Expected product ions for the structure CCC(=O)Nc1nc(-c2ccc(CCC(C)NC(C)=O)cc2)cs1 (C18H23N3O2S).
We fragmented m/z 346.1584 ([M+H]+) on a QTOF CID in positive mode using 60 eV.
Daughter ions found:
189.0487: 100
147.0266: 30
162.0374: 7
191.0465: 7
177.0484: 4
130.0654: 4
192.0447: 3
135.0266: 3
149.0234: 2
103.0539: 2
172.0212: 2
231.0944: 2
